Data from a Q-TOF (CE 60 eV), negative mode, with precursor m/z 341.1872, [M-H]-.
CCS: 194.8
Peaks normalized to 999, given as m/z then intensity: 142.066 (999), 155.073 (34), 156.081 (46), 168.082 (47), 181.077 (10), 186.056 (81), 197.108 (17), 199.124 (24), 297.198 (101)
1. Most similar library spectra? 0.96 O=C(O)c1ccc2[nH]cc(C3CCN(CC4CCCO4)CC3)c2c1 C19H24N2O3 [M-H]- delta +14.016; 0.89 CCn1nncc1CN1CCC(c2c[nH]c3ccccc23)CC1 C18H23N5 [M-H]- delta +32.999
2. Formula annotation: C20H26N2O3
3. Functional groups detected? carboxylic acid; tertiary amine; benzene ring; indole; piperidine
4. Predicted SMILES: O=C(O)c1ccc2[nH]cc(C3CCN(CC4CCCOC4)CC3)c2c1
5. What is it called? 3-{1-[(oxan-3-yl)methyl]piperidin-4-yl}-1H-indole-5-carboxylic acid
